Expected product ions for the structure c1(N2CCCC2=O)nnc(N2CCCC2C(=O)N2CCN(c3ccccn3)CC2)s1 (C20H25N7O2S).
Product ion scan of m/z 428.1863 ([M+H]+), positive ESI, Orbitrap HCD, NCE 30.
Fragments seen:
265.0758,274
237.0808,1000 "C10H13N4OS+"
224.0744,63
169.0320,132
